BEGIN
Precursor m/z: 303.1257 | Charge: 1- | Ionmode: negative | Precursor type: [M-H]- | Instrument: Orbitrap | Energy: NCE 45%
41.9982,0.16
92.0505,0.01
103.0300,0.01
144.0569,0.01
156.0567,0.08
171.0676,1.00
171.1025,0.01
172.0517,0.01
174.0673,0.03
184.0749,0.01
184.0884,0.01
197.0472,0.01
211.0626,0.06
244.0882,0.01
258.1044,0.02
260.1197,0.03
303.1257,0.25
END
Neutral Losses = C7H8 (toluene) to 211.0626
Formula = C18H16N4O
Smiles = O=C(CCc1ccccc1)Nc1cnc(-c2cccnc2)nc1
Name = 3-PHENYL-N-[2-(PYRIDIN-3-YL)PYRIMIDIN-5-YL]PROPANAMIDE
